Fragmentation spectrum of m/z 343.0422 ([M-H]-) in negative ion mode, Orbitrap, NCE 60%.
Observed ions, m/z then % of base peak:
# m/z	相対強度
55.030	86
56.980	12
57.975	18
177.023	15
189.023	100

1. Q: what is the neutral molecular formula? C16H13ClN4OS
2. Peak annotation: 56.980 C2HS-
3. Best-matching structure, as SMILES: Cn1c(SCC(=O)c2ccc(Cl)cc2)nnc1-c1cccnc1
4. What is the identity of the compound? 1-(4-chlorophenyl)-2-{[4-methyl-5-(3-pyridinyl)-4H-1,2,4-triazol-3-yl]sulfanyl}ethanone
